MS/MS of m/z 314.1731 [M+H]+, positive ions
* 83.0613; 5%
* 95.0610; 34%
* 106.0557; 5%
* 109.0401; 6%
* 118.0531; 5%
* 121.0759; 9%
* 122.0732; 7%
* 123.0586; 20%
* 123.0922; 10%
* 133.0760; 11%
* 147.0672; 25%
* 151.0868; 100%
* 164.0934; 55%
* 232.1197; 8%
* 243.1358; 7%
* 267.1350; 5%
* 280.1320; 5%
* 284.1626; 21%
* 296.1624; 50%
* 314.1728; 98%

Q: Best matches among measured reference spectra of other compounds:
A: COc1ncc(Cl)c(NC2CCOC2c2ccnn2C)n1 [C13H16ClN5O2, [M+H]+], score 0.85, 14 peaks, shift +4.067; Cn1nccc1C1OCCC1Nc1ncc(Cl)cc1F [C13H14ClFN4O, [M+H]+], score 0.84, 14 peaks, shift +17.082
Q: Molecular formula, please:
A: C15H19N7O
Q: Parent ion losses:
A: H2O (water) to 296.1624
Q: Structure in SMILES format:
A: Cc1nc(NC2CCOC2c2ccnn2C)c2cnn(C)c2n1
Q: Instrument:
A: Bruker timsTOF Pro 2
Q: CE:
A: 20/40/60 eV combined
Q: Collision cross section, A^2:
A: 174.3
